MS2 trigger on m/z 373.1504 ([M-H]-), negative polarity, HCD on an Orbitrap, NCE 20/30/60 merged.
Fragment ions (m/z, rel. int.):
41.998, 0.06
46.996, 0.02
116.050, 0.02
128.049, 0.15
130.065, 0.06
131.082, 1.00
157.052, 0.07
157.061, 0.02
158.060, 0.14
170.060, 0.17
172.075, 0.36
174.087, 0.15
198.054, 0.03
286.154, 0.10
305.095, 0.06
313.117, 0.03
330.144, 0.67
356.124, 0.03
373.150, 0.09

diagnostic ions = 41.998 = cyanate
formula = C18H22N4O5
rdbe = 10
groups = carboxylic acid; amide; ketone; urea; benzene ring; indole
smiles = CC(=O)c1cn(CC(=O)NC(CCCNC(N)=O)C(=O)O)c2ccccc12
